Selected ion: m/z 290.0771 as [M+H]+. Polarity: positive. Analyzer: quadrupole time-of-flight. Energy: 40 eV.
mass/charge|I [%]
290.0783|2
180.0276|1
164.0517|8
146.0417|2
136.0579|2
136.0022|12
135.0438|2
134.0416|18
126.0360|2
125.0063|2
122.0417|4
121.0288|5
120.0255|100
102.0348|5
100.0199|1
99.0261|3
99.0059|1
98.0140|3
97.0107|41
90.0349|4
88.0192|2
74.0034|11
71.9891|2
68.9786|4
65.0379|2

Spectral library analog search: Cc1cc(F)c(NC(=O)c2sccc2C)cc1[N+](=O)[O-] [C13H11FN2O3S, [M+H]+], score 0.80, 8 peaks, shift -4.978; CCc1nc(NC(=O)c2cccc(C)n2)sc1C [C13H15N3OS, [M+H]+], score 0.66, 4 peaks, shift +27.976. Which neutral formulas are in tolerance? C11H13F2N3O2S (+0.6 ppm), C7H16ClN3O7 (+7.4 ppm), C10H21Cl2NO2S (+9.7 ppm); 43 CHNOPSFCl formulas within 10 ppm. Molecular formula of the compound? C11H13F2N3O2S. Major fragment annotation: 164.0517 C6H8F2NO2+, 134.0416 C5H6F2NO+, 120.0255 C4H4F2NO+. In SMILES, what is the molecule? O=C(c1snnc1C1CC1)N1CCOCC(F)(F)C1.
